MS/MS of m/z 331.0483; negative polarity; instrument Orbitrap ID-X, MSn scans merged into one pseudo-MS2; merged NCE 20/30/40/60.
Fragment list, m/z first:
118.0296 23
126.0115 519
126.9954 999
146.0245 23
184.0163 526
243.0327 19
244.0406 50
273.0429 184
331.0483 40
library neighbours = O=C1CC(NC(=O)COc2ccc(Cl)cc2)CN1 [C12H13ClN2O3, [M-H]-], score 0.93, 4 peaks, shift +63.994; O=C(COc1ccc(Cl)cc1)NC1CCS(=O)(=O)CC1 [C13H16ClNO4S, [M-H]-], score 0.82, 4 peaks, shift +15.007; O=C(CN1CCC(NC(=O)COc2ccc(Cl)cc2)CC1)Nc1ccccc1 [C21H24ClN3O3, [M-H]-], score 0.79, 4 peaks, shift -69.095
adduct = [M-H]-
neutral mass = 332.0564
formula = C16H13ClN2O4
fragments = 273.0429 C14H10ClN2O2-, 184.0163 C8H7ClNO2-, 126.9954 C6H4ClO-
smiles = O=C(COc1cccc(Cl)c1)NN=Cc1ccc2c(c1)OCO2
